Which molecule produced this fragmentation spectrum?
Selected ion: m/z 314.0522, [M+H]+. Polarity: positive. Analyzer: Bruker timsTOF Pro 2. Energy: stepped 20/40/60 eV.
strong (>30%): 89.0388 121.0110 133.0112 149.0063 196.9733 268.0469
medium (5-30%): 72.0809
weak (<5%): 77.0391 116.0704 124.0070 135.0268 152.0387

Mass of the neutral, [M+H]+ basis: 314.0522 - 1.0073 = 313.0449 Da
Within 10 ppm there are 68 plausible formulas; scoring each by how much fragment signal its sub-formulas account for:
C12H13FN3O2PS -0.3 ppm, 100%
C11H9F2N5O2S +1.3 ppm, 83%
C13H15NO4S2 +2.2 ppm, 100%
C9H11F3N3O4P +3.2 ppm, 90%
Fragment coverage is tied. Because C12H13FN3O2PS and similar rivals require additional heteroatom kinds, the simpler C13H15NO4S2 is chosen (+2.2 ppm; RDBE 7).
Identify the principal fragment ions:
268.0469 C12H14NO2S2+, loss of formic acid (or H2O + CO) (CH2O2)
196.9733 C8H5O2S2+, loss of C5H11NO2
135.0268 C8H7S+, loss of C5H9NO4S
133.0112 C8H5S+, loss of C5H11NO4S
72.0809 C4H10N+, loss of C9H6O4S2
Verdict: 2-(N-ethyl-1-benzothiophene-3-sulfonamido)propanoic acid, formula C13H15NO4S2, SMILES CCN(C(C)C(=O)O)S(=O)(=O)c1csc2ccccc12.
